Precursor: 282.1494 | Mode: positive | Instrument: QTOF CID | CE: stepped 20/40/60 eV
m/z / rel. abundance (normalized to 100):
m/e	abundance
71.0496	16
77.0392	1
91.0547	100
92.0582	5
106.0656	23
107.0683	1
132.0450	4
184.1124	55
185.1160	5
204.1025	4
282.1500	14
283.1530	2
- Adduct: [M+H]+
- Which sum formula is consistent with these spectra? C18H19NO2
- Which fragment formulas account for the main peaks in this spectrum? 204.1025 C12H14NO2+, 184.1124 C13H14N+, 132.0450 C8H6NO+, 106.0656 C7H8N+, 91.0547 C7H7+, 71.0496 C4H7O+
- Count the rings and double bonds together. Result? 10
- Proposed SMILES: O=C(Nc1ccccc1Cc1ccccc1)C1CCCO1
